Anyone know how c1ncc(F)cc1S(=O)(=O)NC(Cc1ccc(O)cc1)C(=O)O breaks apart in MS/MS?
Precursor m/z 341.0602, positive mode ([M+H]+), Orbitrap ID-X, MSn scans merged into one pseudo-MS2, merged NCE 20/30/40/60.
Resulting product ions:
79.0541	0.123
95.0490	0.157
97.0320	0.140
106.0650	0.154
107.0490	0.491
134.0598	1.000
135.0676	0.718
295.0546	0.258
